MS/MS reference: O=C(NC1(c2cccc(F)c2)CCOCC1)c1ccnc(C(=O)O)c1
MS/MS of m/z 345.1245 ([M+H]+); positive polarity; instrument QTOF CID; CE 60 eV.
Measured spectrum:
strong (>30%): 78.0348 109.0453 [C7H6F+] 121.0402 [C6H5N2O+]
medium (5-30%): 66.0343 93.0454 103.0548 [C8H7+] 123.0609 [C8H8F+] 129.0701 [C10H9+] 133.0446 [C9H6F+] 135.0615 [C9H8F+] 145.0459 [C10H6F+] 146.0529 [C10H7F+] 149.0764 [C10H10F+] 161.0757 [C11H10F+]
weak (<5%): 139.0494 [C6H7N2O2+] 159.0612 [C11H8F+] 172.0578 [C11H7FN+] 185.0633 [C12H8FN+] 198.0719 211.0776
